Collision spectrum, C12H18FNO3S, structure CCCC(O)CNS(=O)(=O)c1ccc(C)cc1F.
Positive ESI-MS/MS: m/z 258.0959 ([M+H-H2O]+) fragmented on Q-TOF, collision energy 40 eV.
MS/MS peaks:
70.0655 7
83.0295 26
97.0452 9
109.0453 100
125.0405 32
137.0518 8
173.0073 20
CCS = 148.8
